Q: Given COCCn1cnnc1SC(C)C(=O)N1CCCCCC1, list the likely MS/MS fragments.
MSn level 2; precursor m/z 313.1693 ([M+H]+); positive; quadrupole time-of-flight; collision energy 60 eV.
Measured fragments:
m/z                relative abundance assignment
98.096             1.00               C6H12N+
126.128            0.21               C8H16N+
154.043            0.18               C6H8N3S+
128.028            0.13               C4H6N3S+
81.069             0.08               C6H9+
100.112            0.03               C6H14N+
70.065             0.02               C4H8N+
86.005             0.02               C3H4NS+
Ion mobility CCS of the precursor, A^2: 173.2
